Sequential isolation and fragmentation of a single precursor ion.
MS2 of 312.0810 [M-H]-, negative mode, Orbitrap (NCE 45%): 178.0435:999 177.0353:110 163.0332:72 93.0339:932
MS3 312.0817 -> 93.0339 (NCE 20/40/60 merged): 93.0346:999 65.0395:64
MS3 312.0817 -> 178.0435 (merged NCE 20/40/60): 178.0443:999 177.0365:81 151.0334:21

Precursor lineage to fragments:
C16H14N3O2S- -(C10H9N3OS)-> C6H5O-
C16H14N3O2S- -(C8H6O2)-> C8H8N3S-
1. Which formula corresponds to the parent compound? C16H15N3O2S
2. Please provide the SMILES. Cc1cc(C)c2sc(NC(=O)COc3ccccc3)nc2n1
